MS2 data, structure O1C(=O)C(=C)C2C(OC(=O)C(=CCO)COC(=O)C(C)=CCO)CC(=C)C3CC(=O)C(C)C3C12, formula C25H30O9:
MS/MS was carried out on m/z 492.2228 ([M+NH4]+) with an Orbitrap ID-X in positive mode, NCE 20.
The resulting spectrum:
# MZ	Height
81.0336	7
99.0443	5
115.0391	7
149.0963	5
195.0656	12
199.1122	10
217.1229	8
227.1073	11
245.1177	100
263.1281	6
359.1492	33
457.1858	6
